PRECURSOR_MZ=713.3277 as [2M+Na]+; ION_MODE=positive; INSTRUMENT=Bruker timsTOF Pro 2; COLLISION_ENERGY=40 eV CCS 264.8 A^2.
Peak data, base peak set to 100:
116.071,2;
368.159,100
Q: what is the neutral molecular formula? C18H23N3O4. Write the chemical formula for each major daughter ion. 368.159 C18H23N3NaO4+. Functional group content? amide; methoxy; pyridine; morpholine; pyrimidine. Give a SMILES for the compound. COCC1CN(C(=O)c2cnc3ccc(C)cn3c2=O)CC(C)(C)O1.
